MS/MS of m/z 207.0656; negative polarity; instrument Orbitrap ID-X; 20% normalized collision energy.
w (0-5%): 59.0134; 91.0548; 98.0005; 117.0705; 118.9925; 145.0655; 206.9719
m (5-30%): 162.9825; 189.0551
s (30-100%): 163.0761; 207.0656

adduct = [M-H]-
neutral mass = 208.0736
precursor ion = C11H11O4-
fragments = 189.0551 C11H9O3-; 163.0761 C10H11O2-; 145.0655 C10H9O-; 91.0548 C7H7-; 59.0134 C2H3O2-
neutral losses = H2O (water) to 189.0551; CO2 (carbon dioxide) to 163.0761
diagnostic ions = 59.0134 = acetate or sugar cross-ring ion
formula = C11H12O4
rdbe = 6
class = Phenylpropanoids and polyketides > Phenylpropanoic acids
groups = carboxylic acid, benzene ring
smiles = C(=O)(O)C(CC(=O)O)Cc1ccccc1
name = 2-benzylsuccinic acid
